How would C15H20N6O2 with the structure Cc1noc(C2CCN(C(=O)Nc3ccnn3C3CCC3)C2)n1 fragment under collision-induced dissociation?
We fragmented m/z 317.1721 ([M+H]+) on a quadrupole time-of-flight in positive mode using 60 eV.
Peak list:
dominant, over 30%: m/z 110.036 [C4H4N3O+] 125.071 [C6H9N2O+]
intermediate, 5 to 30%: m/z 82.041 [C3H4N3+] 122.035 [C5H4N3O+] 83.025 [C3H3N2O+] 69.034 [C4H5O+] 70.066 [C4H8N+] 97.077 [C5H9N2+] 80.050 [C5H6N+] 68.050 [C4H6N+] 98.061 [C5H8NO+]
minor, up to 5%: m/z 82.053 [C4H6N2+] 82.030 [C4H4NO+] 96.056 [C4H6N3+] 96.045 [C5H6NO+] 154.098 [C7H12N3O+]
